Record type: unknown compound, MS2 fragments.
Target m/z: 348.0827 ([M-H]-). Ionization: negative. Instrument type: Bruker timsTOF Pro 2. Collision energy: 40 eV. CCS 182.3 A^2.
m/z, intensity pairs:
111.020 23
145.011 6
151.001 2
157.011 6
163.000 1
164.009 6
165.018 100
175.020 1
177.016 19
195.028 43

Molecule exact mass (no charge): 349.0896
What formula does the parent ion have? C16H15FN3O3S-
Which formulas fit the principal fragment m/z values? 177.016 C10H6FS-; 165.018 C9H6FS-; 145.011 C9H5S-
m/z 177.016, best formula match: C10H6FS-
Going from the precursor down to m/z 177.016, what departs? C6H9N3O3
Which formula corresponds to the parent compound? C16H16FN3O3S
Unsaturation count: 10
What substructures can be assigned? amide, methoxy, benzene ring, thiophene, aryl fluoride
SMILES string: COCc1c(C(=O)NC(C)c2nc(C)no2)sc2cccc(F)c12
